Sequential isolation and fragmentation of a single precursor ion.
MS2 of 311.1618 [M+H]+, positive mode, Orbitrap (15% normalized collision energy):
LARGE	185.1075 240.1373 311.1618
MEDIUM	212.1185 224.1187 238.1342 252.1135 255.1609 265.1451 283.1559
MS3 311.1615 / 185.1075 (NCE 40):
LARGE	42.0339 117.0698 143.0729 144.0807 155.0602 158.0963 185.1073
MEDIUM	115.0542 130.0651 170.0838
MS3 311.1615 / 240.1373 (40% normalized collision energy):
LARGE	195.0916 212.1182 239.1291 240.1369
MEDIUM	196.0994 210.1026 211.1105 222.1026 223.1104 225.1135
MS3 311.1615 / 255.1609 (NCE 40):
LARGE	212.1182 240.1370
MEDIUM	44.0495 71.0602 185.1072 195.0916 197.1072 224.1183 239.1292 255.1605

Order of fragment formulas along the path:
C16H19N6O+, minus C4H6N4O gives C12H13N2+
C16H19N6O+, minus CN2O gives C15H19N4+
Formula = C16H18N6O
Smiles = Cn1cc(-c2ccc(CCNC(=O)c3cn(C)nn3)cc2)cn1
